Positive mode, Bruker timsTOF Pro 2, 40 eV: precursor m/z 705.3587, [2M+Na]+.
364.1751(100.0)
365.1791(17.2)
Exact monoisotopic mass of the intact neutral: 341.1852. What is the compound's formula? C18H23N5O2. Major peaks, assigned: 364.1751 C18H23N5NaO2+.
